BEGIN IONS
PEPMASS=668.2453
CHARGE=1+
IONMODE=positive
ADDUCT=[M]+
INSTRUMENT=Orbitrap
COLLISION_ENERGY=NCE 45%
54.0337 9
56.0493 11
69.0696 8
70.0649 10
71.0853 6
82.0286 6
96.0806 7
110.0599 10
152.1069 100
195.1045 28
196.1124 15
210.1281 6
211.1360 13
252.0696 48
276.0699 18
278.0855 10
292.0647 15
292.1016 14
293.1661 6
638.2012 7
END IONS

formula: C34H42N3O7S2+
smiles: c1cc2c(cc1S(=O)(=O)O)C(C)(C)C(C=CC=C1N(CC)c3ccc(S(=O)(=O)O)cc3C1(C)C)=[N+]2CCCCCC(=O)NCC#C
name: Cy3-YNE
